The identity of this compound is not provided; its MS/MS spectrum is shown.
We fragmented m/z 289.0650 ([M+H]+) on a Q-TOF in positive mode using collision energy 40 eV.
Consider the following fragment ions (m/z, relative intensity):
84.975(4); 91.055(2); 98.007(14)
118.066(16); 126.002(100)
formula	C14H12N2O3S
groups	carboxylic acid, amide, benzene ring, thiazole
smiles	c1ccc2c(c1)C(C(=O)O)CN2C(=O)c1csc(C)n1
name	1-(2-methyl-1,3-thiazole-4-carbonyl)-2,3-dihydro-1H-indole-3-carboxylic acid
